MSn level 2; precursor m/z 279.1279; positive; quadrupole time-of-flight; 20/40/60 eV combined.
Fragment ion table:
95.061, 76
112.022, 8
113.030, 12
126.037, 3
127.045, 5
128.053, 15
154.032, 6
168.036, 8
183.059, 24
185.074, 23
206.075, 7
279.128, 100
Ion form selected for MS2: [M+H]+. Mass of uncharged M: 278.1201. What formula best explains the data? C13H18N4OS. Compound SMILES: CC(C)c1ncc(C(=O)N(C)Cc2cnn(C)c2)s1.
